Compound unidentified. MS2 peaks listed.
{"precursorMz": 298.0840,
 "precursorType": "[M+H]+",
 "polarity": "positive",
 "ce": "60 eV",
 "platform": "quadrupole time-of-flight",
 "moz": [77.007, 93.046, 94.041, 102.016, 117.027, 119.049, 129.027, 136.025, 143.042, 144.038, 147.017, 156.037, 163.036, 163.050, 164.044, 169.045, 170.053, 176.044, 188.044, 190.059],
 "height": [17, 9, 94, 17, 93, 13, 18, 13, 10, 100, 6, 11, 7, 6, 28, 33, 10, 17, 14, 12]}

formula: C10H14F3N3O2S
smiles: FC(F)(F)c1ccnc(NC(C)CS(=O)(=O)CC)n1
